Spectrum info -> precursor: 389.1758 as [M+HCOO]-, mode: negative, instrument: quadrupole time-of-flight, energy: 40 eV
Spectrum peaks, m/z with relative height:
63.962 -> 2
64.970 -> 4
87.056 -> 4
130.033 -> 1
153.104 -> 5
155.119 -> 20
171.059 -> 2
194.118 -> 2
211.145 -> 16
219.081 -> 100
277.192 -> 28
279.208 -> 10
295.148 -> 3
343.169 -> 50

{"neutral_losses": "CH2O2 (formic acid from the adduct) to 343.169", "formula": "C16H28N2O4S", "smiles": "CC(NC(=O)CC1CCCCC1)C(=O)NCC1CCS(=O)(=O)C1", "name": "2-(2-cyclohexylacetamido)-N-[(1,1-dioxo-1lambda6-thiolan-3-yl)methyl]propanamide"}
